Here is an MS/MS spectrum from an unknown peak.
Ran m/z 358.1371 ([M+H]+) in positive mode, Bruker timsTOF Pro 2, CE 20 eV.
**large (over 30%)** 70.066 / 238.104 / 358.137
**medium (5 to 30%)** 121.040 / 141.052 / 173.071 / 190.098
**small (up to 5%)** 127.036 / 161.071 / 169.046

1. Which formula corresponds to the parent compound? C19H17F2N3O2
2. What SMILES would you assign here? N#Cc1ccc(OC2CCN(C(=O)CCc3ccc(F)cc3F)C2)nc1
